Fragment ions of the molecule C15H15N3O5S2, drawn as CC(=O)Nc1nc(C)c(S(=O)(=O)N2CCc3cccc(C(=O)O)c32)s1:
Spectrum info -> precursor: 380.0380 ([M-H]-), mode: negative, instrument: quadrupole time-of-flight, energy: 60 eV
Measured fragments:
high:
83.0258 / 118.0667
mid:
116.0513 / 162.0569
low:
155.0295
CCS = 178.5
